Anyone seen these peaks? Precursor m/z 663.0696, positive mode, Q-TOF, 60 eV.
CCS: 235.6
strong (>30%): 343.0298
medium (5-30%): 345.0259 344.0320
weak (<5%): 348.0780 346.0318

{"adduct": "[2M+Na]+", "neutral_mass": "320.0398", "formula": "C12H14ClFN2O3S", "precursor_ion": "C24H28Cl2F2N4NaO6S2+"}
